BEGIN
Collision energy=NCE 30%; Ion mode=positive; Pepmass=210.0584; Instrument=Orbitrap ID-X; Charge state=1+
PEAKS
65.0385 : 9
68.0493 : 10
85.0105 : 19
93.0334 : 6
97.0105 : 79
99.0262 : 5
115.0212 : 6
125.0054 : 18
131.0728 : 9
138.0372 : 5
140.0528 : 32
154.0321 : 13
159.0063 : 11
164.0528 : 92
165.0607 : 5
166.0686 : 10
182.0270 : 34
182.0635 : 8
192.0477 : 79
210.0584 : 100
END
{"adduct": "[M+H]+", "neutral_mass": "209.0510", "formula": "C10H11NO2S", "fragments": "192.0477 C10H10NOS+; 182.0635 C9H12NOS+; 182.0270 C8H8NO2S+; 166.0686 C9H12NS+; 164.0528 C9H10NS+; 154.0321 C7H8NOS+; 140.0528 C7H10NS+; 138.0372 C7H8NS+", "neutral_losses": "H2O (water) to 192.0477; CO (carbon monoxide) to 182.0635; C2H4 (ethylene) to 182.0270; CO2 (carbon dioxide) to 166.0686", "groups": "carboxylic acid; thiazole", "smiles": "O=C(O)c1sc(C2CC2)nc1C1CC1", "name": "dicyclopropyl-1,3-thiazole-5-carboxylic acid"}
